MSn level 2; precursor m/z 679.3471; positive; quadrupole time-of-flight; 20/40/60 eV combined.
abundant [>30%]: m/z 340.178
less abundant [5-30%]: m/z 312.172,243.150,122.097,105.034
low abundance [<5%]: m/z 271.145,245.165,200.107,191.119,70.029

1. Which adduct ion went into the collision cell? [2M+H]+
2. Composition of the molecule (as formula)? C18H21N5O2
3. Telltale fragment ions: 105.034 = benzoyl
4. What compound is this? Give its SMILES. O=C(c1ccccc1)N1CCC2(CCN(C(=O)c3c[nH]nn3)CC2)C1
